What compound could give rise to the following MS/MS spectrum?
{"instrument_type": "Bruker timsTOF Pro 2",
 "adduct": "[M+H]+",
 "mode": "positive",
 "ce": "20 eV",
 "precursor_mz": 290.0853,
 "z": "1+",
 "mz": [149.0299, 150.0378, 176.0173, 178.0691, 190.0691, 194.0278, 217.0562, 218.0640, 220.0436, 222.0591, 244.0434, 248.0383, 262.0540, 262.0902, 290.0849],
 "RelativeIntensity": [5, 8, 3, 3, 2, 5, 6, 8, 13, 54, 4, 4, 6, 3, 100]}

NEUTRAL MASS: 289.0773
PRECURSOR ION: C15H16NO3S+
FRAGMENTS: 222.0591 C11H12NO2S+, 220.0436 C11H10NO2S+, 150.0378 C8H8NS+
FORMULA: C15H15NO3S
RDBE: 9
GROUPS: ester, amide, benzene ring, thiophene
SMILES: CCOC(=O)c1cc2cc(NC(=O)C3CC3)ccc2s1
